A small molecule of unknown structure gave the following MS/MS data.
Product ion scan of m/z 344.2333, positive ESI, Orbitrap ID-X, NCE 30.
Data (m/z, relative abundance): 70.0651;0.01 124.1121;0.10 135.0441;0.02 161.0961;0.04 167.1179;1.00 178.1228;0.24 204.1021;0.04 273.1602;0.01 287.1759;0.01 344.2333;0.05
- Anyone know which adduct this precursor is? [M+H]+
- Interpreted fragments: 204.1021 C12H14NO2+; 178.1228 C11H16NO+; 167.1179 C9H15N2O+; 161.0961 C11H13O+; 124.1121 C8H14N+
- How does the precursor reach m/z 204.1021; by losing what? C8H16N2
- From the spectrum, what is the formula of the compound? C20H29N3O2
- rdbe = 8
- Top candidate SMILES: COc1ccc(C2CCN(C(=O)NC3CCN(C4CC4)CC3)C2)cc1
